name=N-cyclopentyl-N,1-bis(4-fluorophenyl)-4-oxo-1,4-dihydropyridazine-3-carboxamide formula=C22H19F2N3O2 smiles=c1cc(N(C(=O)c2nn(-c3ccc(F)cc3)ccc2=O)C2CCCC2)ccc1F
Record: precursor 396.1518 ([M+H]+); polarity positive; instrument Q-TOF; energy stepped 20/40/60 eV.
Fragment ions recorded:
328.091:100 189.047:84 396.152:58 310.080:56 217.042:31 134.041:30 147.036:15 95.029:11 160.044:9 161.051:7 141.045:6 107.030:4
CCS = 186.0
